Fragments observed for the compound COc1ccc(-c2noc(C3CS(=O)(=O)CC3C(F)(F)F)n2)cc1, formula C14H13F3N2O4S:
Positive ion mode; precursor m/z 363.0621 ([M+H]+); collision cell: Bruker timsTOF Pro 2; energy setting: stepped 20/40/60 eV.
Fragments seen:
77.020; 83 C3H3F2+ | 77.039; 69 C6H5+ | 83.029; 36 | 103.035; 86 C5H5F2+ | 120.992; 129 C4H3F2S+ | 121.026; 39 C5H4F3+ | 122.060; 186 | 128.981; 48 | 148.987; 173 C5H3F2OS+ | 149.071; 1000 C8H9N2O+ | 168.993; 43 C5H4F3OS+ | 176.982; 179 | 194.992; 39 | 196.988; 272 | 214.999; 261 | 363.062; 65 C14H14F3N2O4S+
Collision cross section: 174.1
